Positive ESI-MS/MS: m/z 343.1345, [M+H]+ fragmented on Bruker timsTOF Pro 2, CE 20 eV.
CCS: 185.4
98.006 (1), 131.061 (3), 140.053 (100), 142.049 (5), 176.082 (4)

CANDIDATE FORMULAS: C16H18N6OS (+2.8 ppm), C21H20F2S (+5.4 ppm), C9H20F5N4O2P (+8.2 ppm), C12H20F2N2O7 (+9.8 ppm); 73 CHNOPSFCl formulas within 10 ppm
FORMULA: C16H18N6OS
FRAGMENTS: 140.053 C7H10NS+
RDBE: 11
SMILES: CCC(C)(NC(=O)Cc1ccc(-n2cnnn2)cc1)c1nccs1
NAME: 2-[4-(1H-1,2,3,4-tetrazol-1-yl)phenyl]-N-[2-(1,3-thiazol-2-yl)butan-2-yl]acetamide
